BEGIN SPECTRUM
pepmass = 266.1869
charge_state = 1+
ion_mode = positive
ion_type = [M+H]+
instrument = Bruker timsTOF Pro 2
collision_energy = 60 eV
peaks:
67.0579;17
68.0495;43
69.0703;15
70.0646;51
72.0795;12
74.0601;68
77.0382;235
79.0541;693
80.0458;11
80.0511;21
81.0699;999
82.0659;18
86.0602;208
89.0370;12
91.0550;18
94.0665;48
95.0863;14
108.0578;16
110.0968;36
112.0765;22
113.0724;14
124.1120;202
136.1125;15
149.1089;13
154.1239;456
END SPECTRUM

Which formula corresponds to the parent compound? C14H23N3O2
Groups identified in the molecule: tertiary amine; morpholine
Suggested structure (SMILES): CC(C)c1nnc(CN2CCOC3(CCCC3)C2)o1
